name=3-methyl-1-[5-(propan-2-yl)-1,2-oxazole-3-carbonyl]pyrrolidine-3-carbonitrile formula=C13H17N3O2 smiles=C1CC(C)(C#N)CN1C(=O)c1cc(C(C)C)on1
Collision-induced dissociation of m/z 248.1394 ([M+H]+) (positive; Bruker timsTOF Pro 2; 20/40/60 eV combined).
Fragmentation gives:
x <- c(248.1403, 138.0554, 137.0714, 94.0654, 67.0547)
int <- c(63, 100, 45, 6, 2)
label <- c("C13H18N3O2+", "C7H8NO2+", "C7H9N2O+", "C6H8N+", "C5H7+")
CCS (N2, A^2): 160.7
